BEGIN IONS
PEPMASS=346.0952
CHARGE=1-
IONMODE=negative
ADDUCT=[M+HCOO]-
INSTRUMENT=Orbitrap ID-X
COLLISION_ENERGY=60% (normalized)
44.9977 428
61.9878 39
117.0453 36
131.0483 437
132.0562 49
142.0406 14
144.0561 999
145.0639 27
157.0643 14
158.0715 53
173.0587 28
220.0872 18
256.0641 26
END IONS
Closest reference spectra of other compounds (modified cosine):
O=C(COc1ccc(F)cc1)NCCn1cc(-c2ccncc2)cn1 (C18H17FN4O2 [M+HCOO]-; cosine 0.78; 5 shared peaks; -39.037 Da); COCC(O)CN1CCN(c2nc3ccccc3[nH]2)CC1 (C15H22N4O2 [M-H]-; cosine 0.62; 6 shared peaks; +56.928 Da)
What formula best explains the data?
C16H16ClN3O
Q: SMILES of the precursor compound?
OCCNc1nc2ccccc2n1Cc1cccc(Cl)c1
